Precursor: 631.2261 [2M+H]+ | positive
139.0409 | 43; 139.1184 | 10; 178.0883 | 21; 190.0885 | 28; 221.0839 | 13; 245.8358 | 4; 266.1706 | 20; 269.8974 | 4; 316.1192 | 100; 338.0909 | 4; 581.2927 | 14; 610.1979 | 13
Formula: C17H17NO5
Fragments: 316.1192 C17H18NO5+, 221.0839 C15H11NO+, 139.0409 C7H7O3+
Smiles: Cc1oc(CN(C)C(=O)C2COc3ccccc32)cc1C(=O)O
Instrument: Bruker timsTOF Pro 2
Collision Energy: stepped 20/40/60 eV
Ccs: 225.5
